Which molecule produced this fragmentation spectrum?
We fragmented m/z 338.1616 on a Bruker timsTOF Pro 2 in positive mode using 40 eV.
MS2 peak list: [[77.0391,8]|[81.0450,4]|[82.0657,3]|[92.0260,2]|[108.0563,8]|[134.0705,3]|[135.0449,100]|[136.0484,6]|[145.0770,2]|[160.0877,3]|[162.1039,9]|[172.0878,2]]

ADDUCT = [M+H]+
FORMULA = C18H19N5O2
SMILES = COc1ccccc1-c1nc(C2CCN(c3cnccn3)CC2)no1
